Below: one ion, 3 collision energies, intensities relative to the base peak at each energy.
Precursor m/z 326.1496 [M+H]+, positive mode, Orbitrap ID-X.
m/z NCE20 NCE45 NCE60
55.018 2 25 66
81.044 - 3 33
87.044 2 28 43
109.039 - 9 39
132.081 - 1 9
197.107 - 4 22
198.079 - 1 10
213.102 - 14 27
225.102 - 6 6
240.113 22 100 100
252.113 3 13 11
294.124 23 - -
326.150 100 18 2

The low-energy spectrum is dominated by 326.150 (C18H20N3O3+), the high-energy spectrum by 240.113 (C14H14N3O+).
1. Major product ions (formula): 294.124 C17H16N3O2+; 252.113 C15H14N3O+; 240.113 C14H14N3O+; 87.044 C4H7O2+; 55.018 C3H3O+
2. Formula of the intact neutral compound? C18H19N3O3
3. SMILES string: COC(=O)CCn1ccn2nc(-c3ccc(C)c(C)c3)cc2c1=O
